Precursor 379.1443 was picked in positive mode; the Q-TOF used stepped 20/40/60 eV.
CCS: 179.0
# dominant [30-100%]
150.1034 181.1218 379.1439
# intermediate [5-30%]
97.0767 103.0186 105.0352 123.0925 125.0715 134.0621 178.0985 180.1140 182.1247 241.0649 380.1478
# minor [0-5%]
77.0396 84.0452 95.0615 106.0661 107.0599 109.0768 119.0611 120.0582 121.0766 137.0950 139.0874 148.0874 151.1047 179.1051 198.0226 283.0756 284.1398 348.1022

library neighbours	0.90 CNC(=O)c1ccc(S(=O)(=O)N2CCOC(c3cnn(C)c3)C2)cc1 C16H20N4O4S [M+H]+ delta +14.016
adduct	[M+H]+
formula	C17H22N4O4S
fragments	241.0649 C10H13N2O3S+, 178.0985 C9H12N3O+, 150.1034 C8H12N3+, 103.0186 C7H3O+, 97.0767 C5H9N2+
smiles	CCn1cc(C2CN(S(=O)(=O)c3ccc(C(=O)NC)cc3)CCO2)cn1
